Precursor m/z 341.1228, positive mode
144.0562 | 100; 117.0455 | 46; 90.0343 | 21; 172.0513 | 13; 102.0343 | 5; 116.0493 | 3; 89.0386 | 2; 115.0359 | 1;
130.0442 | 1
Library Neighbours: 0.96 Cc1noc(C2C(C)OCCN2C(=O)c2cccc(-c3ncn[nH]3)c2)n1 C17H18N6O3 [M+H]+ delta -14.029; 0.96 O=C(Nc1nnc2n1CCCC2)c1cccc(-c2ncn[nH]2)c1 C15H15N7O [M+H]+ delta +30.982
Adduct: [M+H]+
Neutral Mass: 340.1147
Formula: C15H15F3N4O2
Fragments: 102.0343 C7H4N+; 90.0343 C6H4N+
Smiles: O=C(c1cccc(-c2ncn[nH]2)c1)N1CCCC(O)(C(F)(F)F)C1
Instrument: Bruker timsTOF Pro 2
Collision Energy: 60 eV
Ccs: 172.9
